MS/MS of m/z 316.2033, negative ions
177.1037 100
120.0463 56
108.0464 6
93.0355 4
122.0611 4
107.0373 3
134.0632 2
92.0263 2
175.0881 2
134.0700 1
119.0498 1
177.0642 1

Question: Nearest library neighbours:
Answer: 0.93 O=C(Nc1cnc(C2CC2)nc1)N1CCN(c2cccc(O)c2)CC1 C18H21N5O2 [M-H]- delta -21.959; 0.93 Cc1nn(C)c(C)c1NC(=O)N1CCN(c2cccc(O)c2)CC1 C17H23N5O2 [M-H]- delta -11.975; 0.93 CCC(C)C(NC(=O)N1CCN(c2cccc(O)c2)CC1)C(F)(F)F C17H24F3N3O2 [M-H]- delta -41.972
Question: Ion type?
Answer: [M-H]-
Question: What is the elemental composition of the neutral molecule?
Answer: C18H27N3O2
Question: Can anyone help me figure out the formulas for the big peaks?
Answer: 177.1037 C10H13N2O-, 122.0611 C7H8NO-, 120.0463 C7H6NO-, 108.0464 C6H6NO-, 107.0373 C6H5NO-, 93.0355 C6H5O-
Question: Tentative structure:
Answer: CC1(C)CCCC1NC(=O)N1CCN(c2cccc(O)c2)CC1
Question: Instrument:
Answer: Bruker timsTOF Pro 2
Question: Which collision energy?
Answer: 40 eV
Question: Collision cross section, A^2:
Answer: 194.9
